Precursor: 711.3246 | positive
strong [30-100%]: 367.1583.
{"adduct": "[2M+Na]+", "formula": "C18H24N4OS", "instrument": "Bruker timsTOF Pro 2", "collision_energy": "40 eV", "ccs": "257.0"}
